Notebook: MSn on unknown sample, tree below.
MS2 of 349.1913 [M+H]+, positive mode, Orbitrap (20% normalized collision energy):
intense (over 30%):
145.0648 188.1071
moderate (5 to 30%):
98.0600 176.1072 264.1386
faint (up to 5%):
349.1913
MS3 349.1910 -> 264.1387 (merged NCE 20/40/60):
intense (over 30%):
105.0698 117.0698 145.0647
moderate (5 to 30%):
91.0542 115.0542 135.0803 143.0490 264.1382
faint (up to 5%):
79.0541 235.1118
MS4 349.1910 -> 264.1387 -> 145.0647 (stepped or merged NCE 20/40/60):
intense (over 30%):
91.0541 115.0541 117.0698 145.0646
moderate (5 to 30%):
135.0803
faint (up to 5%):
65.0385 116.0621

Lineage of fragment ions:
C22H25N2O2+ -(C4H7NO)-> C18H18NO+ -(C8H9N)-> C10H9O+
FORMULA	C22H24N2O2
SMILES	O=C(NCc1ccc(CN2CCCC2=O)cc1)c1cccc2c1CCC2
